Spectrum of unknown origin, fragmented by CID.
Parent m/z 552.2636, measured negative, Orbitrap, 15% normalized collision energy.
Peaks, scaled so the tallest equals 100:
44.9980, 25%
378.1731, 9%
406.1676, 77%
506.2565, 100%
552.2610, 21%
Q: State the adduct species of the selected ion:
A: [M+HCOO]-
Q: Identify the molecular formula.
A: C27H41NO6S
Q: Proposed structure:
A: CC(=Cc1csc(C)n1)C1CC2OC2(C)CCCC(C)C(O)C(C)C(=O)C(C)(C)C(O)CC(=O)O1
Q: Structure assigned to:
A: Epothilone B
Q: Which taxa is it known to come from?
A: Sorangium cellulosum, Myxococcus xanthus
